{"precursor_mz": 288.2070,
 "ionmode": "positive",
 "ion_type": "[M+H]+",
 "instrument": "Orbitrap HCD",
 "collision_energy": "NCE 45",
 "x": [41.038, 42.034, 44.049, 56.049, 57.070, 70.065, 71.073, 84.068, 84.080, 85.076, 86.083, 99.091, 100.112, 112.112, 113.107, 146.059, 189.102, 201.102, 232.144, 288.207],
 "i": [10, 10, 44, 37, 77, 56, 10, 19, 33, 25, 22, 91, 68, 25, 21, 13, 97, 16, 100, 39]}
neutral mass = 287.1998
precursor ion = C17H26N3O+
fragments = 232.144 C13H18N3O+, 189.102 C11H13N2O+, 100.112 C6H14N+, 99.091 C5H11N2+, 57.070 C4H9+
neutral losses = C4H8 (butene) to 232.144
diagnostic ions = 57.070 = butyl cation
formula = C17H25N3O
rdbe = 7
groups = tertiary amine; nitrile; benzene ring; piperazine
smiles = CC(C)CN1CCN(CCOc2cccc(C#N)c2)CC1
